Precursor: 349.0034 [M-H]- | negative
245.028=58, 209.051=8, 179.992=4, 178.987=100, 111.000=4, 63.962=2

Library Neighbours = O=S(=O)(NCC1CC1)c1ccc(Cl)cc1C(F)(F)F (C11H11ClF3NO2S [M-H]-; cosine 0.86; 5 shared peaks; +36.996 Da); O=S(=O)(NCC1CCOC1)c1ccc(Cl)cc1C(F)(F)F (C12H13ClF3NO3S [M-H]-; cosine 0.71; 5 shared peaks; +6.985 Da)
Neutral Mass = 350.0104
Candidate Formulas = C13H10ClF3N2O2S (+0.9 ppm), C18H7ClF4O (-4.2 ppm), C9H8F5N2O5P (+4.5 ppm), C14H11N2O5PS (-5.6 ppm), C13H5ClF2N6O2 (-6.8 ppm); 140 CHNOPSFCl formulas within 10 ppm
Formula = C13H10ClF3N2O2S
Smiles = O=S(=O)(NCc1ccccn1)c1ccc(Cl)cc1C(F)(F)F
Instrument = Bruker timsTOF Pro 2
Collision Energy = 40 eV
Ccs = 168.6
